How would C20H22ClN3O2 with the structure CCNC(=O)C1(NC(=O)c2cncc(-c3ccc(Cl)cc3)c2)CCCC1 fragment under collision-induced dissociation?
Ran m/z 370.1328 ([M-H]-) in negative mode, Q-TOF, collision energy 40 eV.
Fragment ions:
|| m/z || Intensität || Zuordnung ||
|| 138.0923 || 0.063 || C8H12NO- ||
|| 152.0584 || 0.063 ||  ||
|| 181.0989 || 0.969 || C9H13N2O2- ||
|| 188.0275 || 1.000 || C11H7ClN- ||
|| 324.0902 || 0.063 || C18H15ClN3O- ||
|| 370.1285 || 0.024 ||  ||
Collision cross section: 197.5
